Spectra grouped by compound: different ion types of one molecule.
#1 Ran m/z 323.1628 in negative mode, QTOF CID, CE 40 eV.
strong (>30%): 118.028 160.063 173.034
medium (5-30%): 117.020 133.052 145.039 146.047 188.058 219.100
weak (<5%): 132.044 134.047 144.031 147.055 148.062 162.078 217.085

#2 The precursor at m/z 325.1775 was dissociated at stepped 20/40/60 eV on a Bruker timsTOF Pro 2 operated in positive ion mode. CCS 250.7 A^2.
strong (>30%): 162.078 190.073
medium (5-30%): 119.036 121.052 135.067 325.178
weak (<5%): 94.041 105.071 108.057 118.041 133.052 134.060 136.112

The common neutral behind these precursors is 324.1701 from 323.1628 as [M-H]-; 324.1702 from 325.1775 as [M+H]+.
formula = C17H20N6O
fragments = from the [M-H]- precursor, 219.100 C9H11N6O-, 188.058 C8H6N5O-, 173.034 C7H3N5O-, 160.063 C7H6N5-, 146.047 C6H4N5-
smiles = CN(CCc1ccccc1)C(=O)CN(C)c1ncnc2nc[nH]c12
name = N-methyl-2-[methyl(7H-purin-6-yl)amino]-N-(2-phenylethyl)acetamide
